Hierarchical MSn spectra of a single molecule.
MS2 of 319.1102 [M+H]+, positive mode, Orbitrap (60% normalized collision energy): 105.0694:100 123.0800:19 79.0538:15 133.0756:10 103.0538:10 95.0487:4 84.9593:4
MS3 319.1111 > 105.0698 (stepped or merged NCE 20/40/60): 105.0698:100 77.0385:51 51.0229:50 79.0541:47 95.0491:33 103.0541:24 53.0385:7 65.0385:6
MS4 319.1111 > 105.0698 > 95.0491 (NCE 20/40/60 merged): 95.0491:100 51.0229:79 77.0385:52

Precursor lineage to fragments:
C16H19N2O3S+ -(C8H10N2O3S)-> C8H9+
Formula	C16H18N2O3S
Smiles	Cc1ccc(C)c(S(=O)(=O)N2CC(Oc3ccncc3)C2)c1
